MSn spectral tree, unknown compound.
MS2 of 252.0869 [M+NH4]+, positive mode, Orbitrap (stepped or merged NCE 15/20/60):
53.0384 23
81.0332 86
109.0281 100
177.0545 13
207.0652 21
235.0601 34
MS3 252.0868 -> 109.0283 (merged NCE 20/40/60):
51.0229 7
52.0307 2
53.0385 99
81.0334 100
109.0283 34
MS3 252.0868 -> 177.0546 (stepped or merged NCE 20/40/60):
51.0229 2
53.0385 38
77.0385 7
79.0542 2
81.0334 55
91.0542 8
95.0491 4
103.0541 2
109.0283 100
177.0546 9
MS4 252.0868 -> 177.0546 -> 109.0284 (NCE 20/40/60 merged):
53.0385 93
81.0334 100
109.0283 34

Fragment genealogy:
C12H14NO5+ -(C6H9NO3)-> C6H5O2+
C12H14NO5+ -(C2H5NO2)-> C10H9O3+ -(C4H4O)-> C6H5O2+
formula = C12H10O5
name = Cirsiumaldehyde
smiles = O=Cc1ccc(COCc2ccc(C=O)o2)o1
